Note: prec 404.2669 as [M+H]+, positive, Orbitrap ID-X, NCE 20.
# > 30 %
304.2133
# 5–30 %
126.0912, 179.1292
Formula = C21H33N5O3
Fragments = 304.2133 C16H26N5O+; 179.1292 C9H15N4+; 126.0912 C7H12NO+
Smiles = CC(C)(C)OC(=O)N1CCC(CC(=O)N2C3CCC2CC(n2cncn2)C3)CC1
